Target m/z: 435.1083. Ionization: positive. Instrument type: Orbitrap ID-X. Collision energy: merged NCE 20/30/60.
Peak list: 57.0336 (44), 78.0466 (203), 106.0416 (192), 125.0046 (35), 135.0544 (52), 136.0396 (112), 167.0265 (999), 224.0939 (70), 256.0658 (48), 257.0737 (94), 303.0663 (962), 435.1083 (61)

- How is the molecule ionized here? [M+H]+
- Write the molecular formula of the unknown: C17H18N6O6S
- Functional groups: alcohol; aniline nitrogen; nitro; thioether; benzene ring; imidazole; pyrimidine
- SMILES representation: Nc1nc(SCc2ccc([N+](=O)[O-])cc2)c2ncn(C3OC(CO)C(O)C3O)c2n1
- Structure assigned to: NBTGR
